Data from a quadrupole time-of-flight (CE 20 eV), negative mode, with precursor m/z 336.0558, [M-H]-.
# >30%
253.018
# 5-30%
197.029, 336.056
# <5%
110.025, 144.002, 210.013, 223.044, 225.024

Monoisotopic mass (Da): 337.0629. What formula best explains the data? C15H13ClFN3O3. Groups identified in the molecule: amide, lactam, benzene ring, aryl fluoride, aryl chloride. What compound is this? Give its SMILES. Cc1cc(C(=O)NC2CCN(c3ccc(F)c(Cl)c3)C2=O)on1.
